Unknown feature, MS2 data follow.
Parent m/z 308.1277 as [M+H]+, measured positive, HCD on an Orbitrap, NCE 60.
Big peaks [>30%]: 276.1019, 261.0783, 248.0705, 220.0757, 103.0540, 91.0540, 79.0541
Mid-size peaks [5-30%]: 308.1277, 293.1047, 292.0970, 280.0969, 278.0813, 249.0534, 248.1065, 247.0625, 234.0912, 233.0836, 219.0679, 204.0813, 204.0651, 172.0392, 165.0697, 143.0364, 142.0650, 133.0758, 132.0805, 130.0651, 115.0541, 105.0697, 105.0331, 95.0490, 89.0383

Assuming [M+H]+, what neutral mass results? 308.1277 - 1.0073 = 307.1204 Da.
Accurate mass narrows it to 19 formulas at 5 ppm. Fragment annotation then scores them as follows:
C9H15F2N7O3 -0.1 ppm, 96%
C19H17NO3 -1.4 ppm, 98%
C14H18ClN5O +1.4 ppm, 90%
C10H19FN5O3P -1.7 ppm, 91%
Selected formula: C19H17NO3 (error -1.4 ppm, RDBE 12).
Key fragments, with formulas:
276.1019 C18H14NO2+, loss of methanol (CH4O)
261.0783 C17H11NO2+, loss of C2H7O
248.0705 C16H10NO2+, loss of C3H8O
220.0757 C15H10NO+, loss of C4H8O2
79.0541 C6H7+, loss of C13H11NO3
Cleaved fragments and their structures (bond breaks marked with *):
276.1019 *C(=O)c1cn(-c2ccc(CC)cc2)c(=O)c2ccccc12
261.0783 *Cc1ccc(-n2cc(C(*)=O)c3ccccc3c2=O)cc1
248.0705 *C(=O)c1cn(-c2ccc(*)cc2)c(=O)c2ccccc12
220.0757 *c1ccc(-n2cc(*)c3ccccc3c2=O)cc1
Result: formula C19H17NO3, SMILES CCc1ccc(-n2cc(C(=O)OC)c3ccccc3c2=O)cc1
